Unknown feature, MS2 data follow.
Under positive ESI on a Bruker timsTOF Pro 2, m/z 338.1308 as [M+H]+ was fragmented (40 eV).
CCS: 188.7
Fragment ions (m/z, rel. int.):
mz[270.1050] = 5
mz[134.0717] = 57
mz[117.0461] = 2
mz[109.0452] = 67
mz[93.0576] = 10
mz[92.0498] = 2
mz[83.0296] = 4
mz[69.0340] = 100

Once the [M+H]+ adduct is accounted for, M = 338.1308 - 1.0073 = 337.1235 Da.
Searched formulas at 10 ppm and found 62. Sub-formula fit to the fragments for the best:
C14H19F4N3S -0.2 ppm, 100%
C12H16FN9S +0.5 ppm, 100%
C16H17F2N3O3 -0.8 ppm, 100%
C19H16FN3O2 +2.6 ppm, 100%
C19H16FN3O2 and C14H19F4N3S tie on the fragments. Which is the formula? C19H16FN3O2 (+2.6 ppm, RDBE 13).
Fragment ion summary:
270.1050 C15H13FN3O+, loss of C4H4O
134.0717 C7H8N3+, loss of C12H9FO2
109.0452 C7H6F+, loss of C12H11N3O2; fluorobenzyl
93.0576 C6H7N+, loss of C13H10FN2O2
Possible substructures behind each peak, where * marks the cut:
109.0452 *Cc1cccc(F)c1
93.0576 *Nc1cccc(*)c1
Note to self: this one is O=C(Cc1cccc(F)c1)Nc1cccc(-c2noc(C3CC3)n2)c1, C19H16FN3O2.
